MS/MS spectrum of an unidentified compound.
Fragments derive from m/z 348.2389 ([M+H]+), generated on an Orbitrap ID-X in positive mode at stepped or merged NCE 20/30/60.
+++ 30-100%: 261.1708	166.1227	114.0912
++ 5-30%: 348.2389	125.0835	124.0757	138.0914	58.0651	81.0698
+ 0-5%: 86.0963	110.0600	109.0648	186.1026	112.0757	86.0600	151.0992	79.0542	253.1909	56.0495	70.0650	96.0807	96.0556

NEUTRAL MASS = 347.2321
FRAGMENTS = 261.1708 C14H21N4O+; 166.1227 C10H16NO+; 114.0912 C6H12NO+
NEUTRAL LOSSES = C4H9NO (morpholine) to 261.1708
FORMULA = C18H29N5O2
RDBE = 7
SMILES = CN(CCN1CCOCC1)C(=O)C1CCC(Nc2cnccn2)CC1
